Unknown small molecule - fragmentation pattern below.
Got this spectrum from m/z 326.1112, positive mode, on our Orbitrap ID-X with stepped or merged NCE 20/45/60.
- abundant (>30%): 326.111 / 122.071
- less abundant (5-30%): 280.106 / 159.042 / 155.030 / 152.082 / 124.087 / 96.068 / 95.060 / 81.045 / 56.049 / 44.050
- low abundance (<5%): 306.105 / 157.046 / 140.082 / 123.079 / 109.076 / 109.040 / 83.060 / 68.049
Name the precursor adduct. [M+H]+
Chemical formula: C15H14F3N3O2
Translate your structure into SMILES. O=C(C(O)c1cccc(C(F)(F)F)c1)N1CCn2ccnc2C1
